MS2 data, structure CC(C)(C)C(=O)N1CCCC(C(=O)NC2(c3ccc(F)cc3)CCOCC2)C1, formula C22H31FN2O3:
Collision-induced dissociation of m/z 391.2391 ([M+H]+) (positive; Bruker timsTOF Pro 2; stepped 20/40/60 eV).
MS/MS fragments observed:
84.0812; 3.1 C5H10N+ | 109.0453; 20.6 C7H6F+ | 111.0920; 3.8 C6H11N2+ | 112.0765; 5.0 C6H10NO+ |
121.0453; 11.7 C8H6F+ | 123.0609; 7.8 C8H8F+ | 129.1027; 5.6 C6H13N2O+ | 135.0612; 8.0 C9H8F+ |
146.0534; 2.8 C10H7F+ | 149.0768; 18.6 C10H10F+ | 151.0563; 2.3 C9H8FO+ | 161.0766; 5.0 C11H10F+ |
168.1388; 3.2 C10H18NO+ | 179.0872; 28.3 C11H12FO+ | 196.1340; 23.0 | 213.1601; 100.0 C11H21N2O2+ |
391.2395; 5.3 C22H32FN2O3+
Ion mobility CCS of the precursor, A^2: 190.0
